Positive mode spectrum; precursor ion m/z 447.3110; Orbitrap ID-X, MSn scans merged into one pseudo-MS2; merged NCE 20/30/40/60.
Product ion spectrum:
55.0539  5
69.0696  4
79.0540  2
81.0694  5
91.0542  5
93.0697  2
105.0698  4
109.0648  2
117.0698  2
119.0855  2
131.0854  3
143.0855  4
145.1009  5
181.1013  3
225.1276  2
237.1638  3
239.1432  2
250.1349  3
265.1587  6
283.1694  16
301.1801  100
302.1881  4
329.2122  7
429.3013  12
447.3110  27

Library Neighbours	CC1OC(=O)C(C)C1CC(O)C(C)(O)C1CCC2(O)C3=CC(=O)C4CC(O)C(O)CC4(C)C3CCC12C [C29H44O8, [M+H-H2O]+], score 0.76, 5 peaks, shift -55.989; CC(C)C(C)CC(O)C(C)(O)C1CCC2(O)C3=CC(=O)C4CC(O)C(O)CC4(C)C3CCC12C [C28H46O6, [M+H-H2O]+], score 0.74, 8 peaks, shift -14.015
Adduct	[M+H-H2O]+
Formula	C27H44O6
Fragments	429.3013 C27H41O4+; 329.2122 C21H29O3+; 301.1801 C19H25O3+; 283.1694 C19H23O2+; 265.1587 C19H21O+; 91.0542 C7H7+; 81.0694 C6H9+; 55.0539 C4H7+
Class	Steroids and steroid derivatives
Np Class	Terpenoids > Steroids
Name	Ponasterone A
Smiles	C(O)(CCC(C)C)C(C)(O)C1CCC2(O)C3=CC(=O)C4CC(O)C(O)CC4(C)C3CCC12C
Reported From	Taxus cuspidata, Taxus brevifolia, Pteridium aquilinum, among others
